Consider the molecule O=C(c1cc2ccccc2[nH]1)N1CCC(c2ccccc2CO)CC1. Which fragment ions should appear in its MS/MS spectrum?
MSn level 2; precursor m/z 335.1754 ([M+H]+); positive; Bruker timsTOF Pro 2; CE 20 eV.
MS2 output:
m/z | height | Ion
:-: | :-: | :-:
131.0864 | 7 | C10H11+
144.0453 | 23 | C9H6NO+
157.1020 | 4 | C12H13+
174.1289 | 100 | C12H16N+
192.1393 | 9 | C12H18NO+
274.1598 | 2 | 
317.1657 | 30 | C21H21N2O+
335.1767 | 10 | C21H23N2O2+
